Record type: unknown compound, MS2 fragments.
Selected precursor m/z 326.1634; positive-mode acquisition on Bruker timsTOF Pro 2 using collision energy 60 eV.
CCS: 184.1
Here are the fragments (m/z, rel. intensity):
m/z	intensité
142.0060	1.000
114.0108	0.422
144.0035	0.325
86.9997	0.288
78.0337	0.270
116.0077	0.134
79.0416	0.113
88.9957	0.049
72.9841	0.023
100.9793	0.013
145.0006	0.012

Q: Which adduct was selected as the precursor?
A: [M+H]+
Q: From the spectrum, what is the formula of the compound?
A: C16H24ClN3O2
Q: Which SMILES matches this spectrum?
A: Cn1cc(Cl)cc1C(=O)N1CCN(C(=O)CC(C)(C)C)CC1
